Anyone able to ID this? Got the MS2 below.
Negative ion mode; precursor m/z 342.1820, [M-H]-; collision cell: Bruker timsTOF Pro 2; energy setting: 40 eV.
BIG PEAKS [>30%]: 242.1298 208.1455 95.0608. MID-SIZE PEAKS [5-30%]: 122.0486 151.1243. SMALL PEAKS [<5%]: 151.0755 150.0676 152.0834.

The [M-H]- assignment implies a neutral mass of 342.1820 + 1.0073 = 343.1893 Da.
Elemental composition C19H25N3O3 (-0.9 ppm, RDBE 9), picked from 39 formulas within 10 ppm.
Given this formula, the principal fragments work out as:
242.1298 C14H16N3O-, loss of C5H8O2
208.1455 C11H18N3O-, loss of C8H6O2
151.1243 C9H15N2-, loss of C10H9NO3
122.0486 C6H6N2O-, loss of C13H18NO2
95.0608 C5H7N2-, loss of C14H17NO3
Final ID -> CCc1c(C(=O)N(C)Cc2ccc(C(=O)O)cc2)cnn1C(C)(C)C | C19H25N3O3
